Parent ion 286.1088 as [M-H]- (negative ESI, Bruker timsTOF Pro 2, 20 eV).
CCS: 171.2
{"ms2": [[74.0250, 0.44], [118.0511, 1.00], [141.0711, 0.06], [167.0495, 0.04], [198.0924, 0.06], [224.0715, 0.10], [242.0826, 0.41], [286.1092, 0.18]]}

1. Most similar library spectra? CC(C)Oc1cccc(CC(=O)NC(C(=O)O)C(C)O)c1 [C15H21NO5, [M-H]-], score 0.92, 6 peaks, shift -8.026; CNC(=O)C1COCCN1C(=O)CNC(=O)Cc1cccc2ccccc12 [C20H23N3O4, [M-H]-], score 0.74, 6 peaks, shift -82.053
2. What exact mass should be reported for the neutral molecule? 287.1158
3. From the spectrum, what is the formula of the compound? C16H17NO4
4. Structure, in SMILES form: CC(O)C(NC(=O)Cc1cccc2ccccc12)C(=O)O
